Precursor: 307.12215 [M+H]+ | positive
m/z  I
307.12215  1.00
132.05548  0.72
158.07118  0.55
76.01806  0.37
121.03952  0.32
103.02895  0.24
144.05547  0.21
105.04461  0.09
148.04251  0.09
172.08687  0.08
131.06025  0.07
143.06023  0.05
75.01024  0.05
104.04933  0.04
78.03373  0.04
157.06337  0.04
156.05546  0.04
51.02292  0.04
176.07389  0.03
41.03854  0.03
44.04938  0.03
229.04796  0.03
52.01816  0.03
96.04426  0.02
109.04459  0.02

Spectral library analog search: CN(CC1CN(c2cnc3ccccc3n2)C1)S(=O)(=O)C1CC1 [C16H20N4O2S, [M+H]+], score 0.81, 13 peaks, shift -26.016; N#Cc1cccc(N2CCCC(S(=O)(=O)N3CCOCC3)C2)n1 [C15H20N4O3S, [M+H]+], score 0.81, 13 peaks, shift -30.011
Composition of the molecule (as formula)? C14H18N4O2S
Assign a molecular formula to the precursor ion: C14H19N4O2S+
Note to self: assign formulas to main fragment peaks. 158.07118 C9H8N3+; 132.05548 C7H6N3+; 76.01806 C5H2N+
Q: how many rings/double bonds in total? 8
Predicted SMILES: CN(CC1CN(c2cccc(C#N)n2)C1)S(=O)(=O)C1CC1
Instrument: Orbitrap ID-X, MSn scans merged into one pseudo-MS2
Collision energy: NCE 20/40/45/60 merged
